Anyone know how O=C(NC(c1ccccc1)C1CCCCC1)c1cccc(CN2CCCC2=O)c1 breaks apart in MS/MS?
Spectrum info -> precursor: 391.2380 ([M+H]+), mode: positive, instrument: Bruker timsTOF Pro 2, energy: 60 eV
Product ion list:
202.0867 4 C12H12NO2+
134.0607 2 C8H8NO+
131.0827 2
119.0499 23 C8H7O+
117.0704 4 C9H9+
105.0706 8 C8H9+
95.0862 3 C7H11+
91.0548 100 C7H7+
81.0700 3 C6H9+
CCS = 198.9
